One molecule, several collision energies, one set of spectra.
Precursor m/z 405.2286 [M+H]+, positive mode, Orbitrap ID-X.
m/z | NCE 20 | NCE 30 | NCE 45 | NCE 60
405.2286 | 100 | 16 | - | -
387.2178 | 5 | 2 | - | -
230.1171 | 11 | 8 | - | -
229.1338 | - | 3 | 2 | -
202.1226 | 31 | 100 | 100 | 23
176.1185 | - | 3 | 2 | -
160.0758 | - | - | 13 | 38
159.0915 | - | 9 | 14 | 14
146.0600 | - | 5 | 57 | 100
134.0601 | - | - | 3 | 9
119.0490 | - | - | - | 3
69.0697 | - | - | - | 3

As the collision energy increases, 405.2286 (C24H29N4O2+) gives way to 146.0600 (C9H8NO+) as the dominant ion.
{"fragments": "230.1171 C14H16NO2+, 202.1226 C13H16NO+, 160.0758 C10H10NO+, 159.0915 C10H11N2+, 146.0600 C9H8NO+", "formula": "C24H28N4O2", "smiles": "CC(C)CC(C(=O)NCCCc1nc2ccccc2[nH]1)N1Cc2ccccc2C1=O", "name": "N-[3-(1H-benzimidazol-2-yl)propyl]-4-methyl-2-(1-oxo-1,3-dihydro-2H-isoindol-2-yl)pentanamide"}
